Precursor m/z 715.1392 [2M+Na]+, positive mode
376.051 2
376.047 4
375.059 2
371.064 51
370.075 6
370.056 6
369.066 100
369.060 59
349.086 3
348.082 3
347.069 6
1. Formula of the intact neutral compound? C14H19ClN2O4S
2. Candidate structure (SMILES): COc1ccc(Cl)cc1C(=O)N1CCCC(CS(N)(=O)=O)C1
3. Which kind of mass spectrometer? Bruker timsTOF Pro 2
4. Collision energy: 40 eV
5. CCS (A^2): 247.4
